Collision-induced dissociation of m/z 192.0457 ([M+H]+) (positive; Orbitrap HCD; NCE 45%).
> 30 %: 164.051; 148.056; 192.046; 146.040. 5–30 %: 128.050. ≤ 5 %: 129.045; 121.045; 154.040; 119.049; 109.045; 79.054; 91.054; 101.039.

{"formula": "C10H6FNO2", "smiles": "O=C(O)c1cnc2ccc(F)cc2c1"}
